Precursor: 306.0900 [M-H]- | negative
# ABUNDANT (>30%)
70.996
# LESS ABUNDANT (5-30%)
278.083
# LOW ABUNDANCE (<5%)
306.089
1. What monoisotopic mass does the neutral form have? 307.0966
2. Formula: C12H16F3N3OS
3. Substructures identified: amide, trifluoromethyl
4. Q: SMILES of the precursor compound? Cc1nnsc1C(=O)NCC1CCC(C(F)(F)F)CC1
5. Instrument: Bruker timsTOF Pro 2
6. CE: 20 eV
7. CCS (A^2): 167.5
